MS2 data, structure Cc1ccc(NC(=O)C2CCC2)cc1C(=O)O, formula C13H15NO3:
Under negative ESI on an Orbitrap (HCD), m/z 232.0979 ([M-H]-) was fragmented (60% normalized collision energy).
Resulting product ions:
BIG PEAKS (above 30% of base peak)	41.998 [CNO-]; 98.061 [C5H8NO-]; 106.066 [C7H8N-]
MID-SIZE PEAKS (5-30%)	44.998 [CHO2-]; 160.076
